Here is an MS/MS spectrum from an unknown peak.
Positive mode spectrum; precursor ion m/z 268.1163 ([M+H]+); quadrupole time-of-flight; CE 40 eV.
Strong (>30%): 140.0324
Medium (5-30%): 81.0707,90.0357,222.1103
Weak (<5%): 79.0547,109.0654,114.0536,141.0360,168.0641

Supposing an [M+H]+ ion, M works out to 268.1163 - 1.0073 = 267.1090 Da.
Taking C11H16F3NO3 from the 14 candidates at 10 ppm (+3.0 ppm error, RDBE 3).
Formulas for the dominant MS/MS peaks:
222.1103 C10H15F3NO+, loss of formic acid (or H2O + CO) (CH2O2)
140.0324 C4H5F3NO+, loss of C7H12O2
81.0707 C6H9+, loss of C5H8F3NO3
Assigned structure O=C(O)C1CCCC(C(=O)N(C)CC(F)(F)F)C1; molecular formula C11H16F3NO3.
